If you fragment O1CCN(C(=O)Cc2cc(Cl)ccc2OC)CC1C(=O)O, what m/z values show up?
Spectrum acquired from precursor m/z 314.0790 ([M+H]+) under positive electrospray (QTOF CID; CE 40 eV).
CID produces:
MZ;int %
86.061;25
89.039;4
91.055;4
99.000;2
125.016;88
127.031;13
132.066;11
153.022;2
155.027;100
Ion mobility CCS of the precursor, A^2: 167.0
